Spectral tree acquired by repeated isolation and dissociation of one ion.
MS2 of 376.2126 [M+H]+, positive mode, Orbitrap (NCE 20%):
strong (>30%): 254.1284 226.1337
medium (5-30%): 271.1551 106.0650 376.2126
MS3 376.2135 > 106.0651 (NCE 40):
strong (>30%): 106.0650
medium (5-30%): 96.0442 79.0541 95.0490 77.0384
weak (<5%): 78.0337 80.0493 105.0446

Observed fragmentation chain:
C22H26N5O+ -(C15H18N4O)-> C7H8N+
Q: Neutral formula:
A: C22H25N5O
Q: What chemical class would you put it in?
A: Carboxylic acids and derivatives / Amino acids, peptides, and analogues
Q: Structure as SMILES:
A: Cc1cc(C)nc(NC(Cc2ccccc2)C(=O)NCCc2ccncc2)n1
